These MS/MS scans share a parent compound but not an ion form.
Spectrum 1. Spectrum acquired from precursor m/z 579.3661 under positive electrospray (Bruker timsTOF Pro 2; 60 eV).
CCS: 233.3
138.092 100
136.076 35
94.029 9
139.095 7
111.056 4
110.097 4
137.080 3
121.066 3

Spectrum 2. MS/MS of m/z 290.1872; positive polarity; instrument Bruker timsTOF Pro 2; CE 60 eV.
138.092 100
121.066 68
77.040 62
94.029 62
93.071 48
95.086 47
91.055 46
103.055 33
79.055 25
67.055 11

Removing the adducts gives 289.1794 from 579.3661 as [2M+H]+; 289.1799 from 290.1872 as [M+H]+.
Top-ranked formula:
C16H23N3O2
Assign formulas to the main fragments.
from the [2M+H]+ precursor, 138.092 C8H12NO+, 136.076 C8H10NO+, 111.056 C5H7N2O+, 110.097 C7H12N+, 94.029 C5H4NO+
Annotation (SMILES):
CC(C)n1cccc1C(=O)NC12CCCCC1NC(=O)C2
Compound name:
rac-N-[(3aR,7aS)-2-oxo-octahydro-1H-indol-3a-yl]-1-(propan-2-yl)-1H-pyrrole-2-carboxamide
